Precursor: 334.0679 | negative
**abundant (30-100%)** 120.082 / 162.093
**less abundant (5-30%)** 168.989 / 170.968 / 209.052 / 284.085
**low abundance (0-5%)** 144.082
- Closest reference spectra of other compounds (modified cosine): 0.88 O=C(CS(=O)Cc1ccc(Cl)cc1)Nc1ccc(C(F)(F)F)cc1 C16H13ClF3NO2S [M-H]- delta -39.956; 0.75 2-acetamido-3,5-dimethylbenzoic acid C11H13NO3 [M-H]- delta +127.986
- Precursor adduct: [M-H]-
- Candidate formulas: C17H18ClNO2S (+1.5 ppm), C23H10FNO (+1.6 ppm), C10H17F3NO6P (+1.8 ppm), C16H18NO3PS (+2.0 ppm), C13H16F3N3S2 (+4.2 ppm); 90 CHNOPSFCl formulas within 10 ppm
- Which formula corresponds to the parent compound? C17H18ClNO2S
- What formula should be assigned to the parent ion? C17H17ClNO2S-
- Key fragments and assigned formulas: 209.052 C10H11NO2S-, 170.968 C7H4ClOS-, 168.989 C8H6ClS-, 162.093 C10H12NO-, 144.082 C10H10N-, 120.082 C8H10N-
- What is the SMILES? c1(CS(=O)CC(=O)Nc2c(C)cccc2C)cccc(Cl)c1
- Instrument: Bruker timsTOF Pro 2
- Which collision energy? stepped 20/40/60 eV
- CCS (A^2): 179.0
